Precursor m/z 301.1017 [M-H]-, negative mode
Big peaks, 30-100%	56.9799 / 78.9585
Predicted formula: C16H18N2O2S. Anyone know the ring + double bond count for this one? 9. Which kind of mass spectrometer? Orbitrap ID-X. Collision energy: NCE 60%.
